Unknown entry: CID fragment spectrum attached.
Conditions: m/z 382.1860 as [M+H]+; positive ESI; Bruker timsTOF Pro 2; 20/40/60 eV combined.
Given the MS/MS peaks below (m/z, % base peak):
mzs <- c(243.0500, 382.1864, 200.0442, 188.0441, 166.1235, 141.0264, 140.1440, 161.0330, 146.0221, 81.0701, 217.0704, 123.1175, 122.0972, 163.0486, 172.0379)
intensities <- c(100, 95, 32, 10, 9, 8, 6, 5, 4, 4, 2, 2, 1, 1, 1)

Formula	C18H22F3N5O
Smiles	O=C(NCc1nnc2ccc(C(F)(F)F)cn12)N1CCCC12CCCCC2
